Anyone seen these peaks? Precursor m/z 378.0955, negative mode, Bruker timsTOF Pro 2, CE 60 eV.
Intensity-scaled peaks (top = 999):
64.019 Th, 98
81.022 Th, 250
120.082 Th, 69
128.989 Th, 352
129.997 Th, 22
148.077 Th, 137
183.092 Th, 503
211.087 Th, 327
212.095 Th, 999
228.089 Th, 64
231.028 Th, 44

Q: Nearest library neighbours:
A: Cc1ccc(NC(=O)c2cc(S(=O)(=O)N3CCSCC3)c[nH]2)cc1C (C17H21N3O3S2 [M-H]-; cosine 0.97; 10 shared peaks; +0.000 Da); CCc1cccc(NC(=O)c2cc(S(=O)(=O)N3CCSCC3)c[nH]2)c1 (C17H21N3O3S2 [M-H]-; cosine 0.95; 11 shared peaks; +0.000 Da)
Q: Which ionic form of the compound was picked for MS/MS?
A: [M-H]-
Q: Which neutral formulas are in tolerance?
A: C17H21N3O3S2 (+0.9 ppm), C20H12F3N5 (-4.5 ppm), C11H15F2N7O6 (-6.4 ppm), C12H25Cl2FN3O3P (+8.7 ppm); 131 CHNOPSFCl formulas within 10 ppm
Q: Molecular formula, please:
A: C17H21N3O3S2
Q: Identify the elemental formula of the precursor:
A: C17H20N3O3S2-
Q: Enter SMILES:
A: Cc1cc(C)cc(NC(=O)c2cc(S(=O)(=O)N3CCSCC3)c[nH]2)c1
